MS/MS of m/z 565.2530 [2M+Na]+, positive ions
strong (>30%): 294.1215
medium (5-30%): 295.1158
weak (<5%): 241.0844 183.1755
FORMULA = C15H17N3O2
FRAGMENTS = 294.1215 C15H17N3NaO2+
INSTRUMENT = Bruker timsTOF Pro 2
COLLISION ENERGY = 20 eV
CCS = 230.4
